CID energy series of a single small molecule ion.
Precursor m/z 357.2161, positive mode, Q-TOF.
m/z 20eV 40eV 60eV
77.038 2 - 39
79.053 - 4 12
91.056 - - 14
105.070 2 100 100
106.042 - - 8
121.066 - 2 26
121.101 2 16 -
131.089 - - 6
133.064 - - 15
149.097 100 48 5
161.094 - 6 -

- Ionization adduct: [M+Na]+
- Top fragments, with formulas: 149.097 C10H13O+, 133.064 C9H9O+, 121.066 C8H9O+, 91.056 C7H7+, 79.053 C6H7+, 77.038 C6H5+
- Suggest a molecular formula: C19H30N2O3
- Write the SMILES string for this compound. C1CC(N(C)C(=O)NCc2ccc(C)cc2OCC)CCC1CO
